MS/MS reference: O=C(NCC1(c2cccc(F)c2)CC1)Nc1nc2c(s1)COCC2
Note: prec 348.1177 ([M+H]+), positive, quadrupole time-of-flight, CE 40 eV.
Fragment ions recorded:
minor (≤ 5 %) | 100.0218 121.0449 159.0394
moderate (5–30 %) | 109.0450 149.0764 153.0124 183.0222
major (> 30 %) | 127.0329 157.0436
